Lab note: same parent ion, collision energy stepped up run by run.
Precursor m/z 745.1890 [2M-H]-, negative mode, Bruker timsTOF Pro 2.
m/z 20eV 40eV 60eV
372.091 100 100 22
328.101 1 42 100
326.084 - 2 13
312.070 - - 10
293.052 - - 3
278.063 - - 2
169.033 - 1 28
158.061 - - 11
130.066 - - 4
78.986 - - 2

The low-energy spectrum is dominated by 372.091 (C19H18NO5S-), the high-energy spectrum by 328.101 (C18H18NO3S-).
Q: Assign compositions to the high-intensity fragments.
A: 372.091 C19H18NO5S-, 328.101 C18H18NO3S-, 326.084 C18H16NO3S-, 169.033 C8H9O2S-, 158.061 C10H8NO-
Q: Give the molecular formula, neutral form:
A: C19H19NO5S
Q: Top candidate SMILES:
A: Cc1ccc(S(C)(=O)=O)cc1C(=O)N1Cc2ccccc2CC1C(=O)O
